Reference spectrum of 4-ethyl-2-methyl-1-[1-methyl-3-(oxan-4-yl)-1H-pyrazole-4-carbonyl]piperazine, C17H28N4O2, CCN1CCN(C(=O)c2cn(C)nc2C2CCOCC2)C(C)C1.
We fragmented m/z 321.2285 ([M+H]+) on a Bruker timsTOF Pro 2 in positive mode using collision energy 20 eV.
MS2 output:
mz,intensity,formula
193.098,100,C10H13N2O2+
321.229,28,C17H29N4O2+
147.093,10,C9H11N2+
165.103,6,C9H13N2O+
